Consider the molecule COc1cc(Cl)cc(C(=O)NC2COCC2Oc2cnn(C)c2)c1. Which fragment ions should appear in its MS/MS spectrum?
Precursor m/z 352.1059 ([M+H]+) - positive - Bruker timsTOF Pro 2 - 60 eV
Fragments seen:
(77.039, 26) (C6H5+); (97.993, 7) (C5H3Cl+); (111.000, 54) (C6H4Cl+); (113.016, 9) (C6H6Cl+); (125.987, 100); (141.011, 55) (C7H6ClO+); (169.006, 37) (C8H6ClO2+)
CCS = 182.7
